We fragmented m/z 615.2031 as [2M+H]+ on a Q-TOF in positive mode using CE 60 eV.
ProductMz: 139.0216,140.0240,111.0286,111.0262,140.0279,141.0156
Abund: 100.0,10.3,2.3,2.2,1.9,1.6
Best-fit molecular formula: C14H17N3O3S. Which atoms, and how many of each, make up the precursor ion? C28H35N6O6S2+. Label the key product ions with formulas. 139.0216 C7H7OS+. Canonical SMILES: Cc1noc(C2CC(O)CN2C(=O)c2cc(C)sc2C)n1. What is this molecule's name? (3R,5R)-1-(2,5-dimethylthiophene-3-carbonyl)-5-(3-methyl-1,2,4-oxadiazol-5-yl)pyrrolidin-3-ol.
